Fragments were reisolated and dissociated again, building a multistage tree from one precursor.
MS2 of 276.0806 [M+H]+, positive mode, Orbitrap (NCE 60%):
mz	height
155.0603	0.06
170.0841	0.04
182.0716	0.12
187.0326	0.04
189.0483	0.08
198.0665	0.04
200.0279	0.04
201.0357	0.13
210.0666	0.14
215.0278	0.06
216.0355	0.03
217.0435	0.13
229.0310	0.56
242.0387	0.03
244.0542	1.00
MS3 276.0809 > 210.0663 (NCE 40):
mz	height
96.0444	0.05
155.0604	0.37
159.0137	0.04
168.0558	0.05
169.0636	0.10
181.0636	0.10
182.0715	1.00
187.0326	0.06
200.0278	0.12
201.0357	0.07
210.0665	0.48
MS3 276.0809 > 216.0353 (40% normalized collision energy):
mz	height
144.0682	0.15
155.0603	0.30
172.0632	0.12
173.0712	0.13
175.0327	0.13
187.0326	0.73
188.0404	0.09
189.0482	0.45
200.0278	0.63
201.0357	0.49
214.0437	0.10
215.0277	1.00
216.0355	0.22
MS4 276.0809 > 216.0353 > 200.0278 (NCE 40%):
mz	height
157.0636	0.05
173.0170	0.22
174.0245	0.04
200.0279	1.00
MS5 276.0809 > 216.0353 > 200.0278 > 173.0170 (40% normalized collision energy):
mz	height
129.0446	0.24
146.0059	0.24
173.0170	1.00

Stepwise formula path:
C13H14N3O2S+ -(CH6OS)-> C12H8N3O+
C13H14N3O2S+ -(C2H6NO)-> C11H8N2OS+
Candidate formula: C13H13N3O2S
What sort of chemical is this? Organoheterocyclic compounds > Pyridines and derivatives > Bipyridines and oligopyridines
Proposed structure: COc1cc(-c2ccccn2)nc(C=NO)c1SC
Substance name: Collismycin A
Top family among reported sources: Streptomycetaceae
